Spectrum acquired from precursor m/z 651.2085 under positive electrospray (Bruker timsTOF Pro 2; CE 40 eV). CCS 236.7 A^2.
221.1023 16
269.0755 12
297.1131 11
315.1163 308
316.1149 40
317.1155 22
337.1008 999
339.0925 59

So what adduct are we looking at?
[2M+Na]+
Predicted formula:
C14H19FN2O3S
Which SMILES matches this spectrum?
CCS(=O)(=O)NC1CCCN(c2cc(C)ccc2F)C1=O
Name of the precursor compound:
N-[1-(2-fluoro-5-methylphenyl)-2-oxopiperidin-3-yl]ethane-1-sulfonamide
